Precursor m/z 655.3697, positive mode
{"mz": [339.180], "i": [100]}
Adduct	[2M+Na]+
Neutral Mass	316.1899
Formula	C17H24N4O2
Instrument	Bruker timsTOF Pro 2
Collision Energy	20 eV
Ccs	242.7
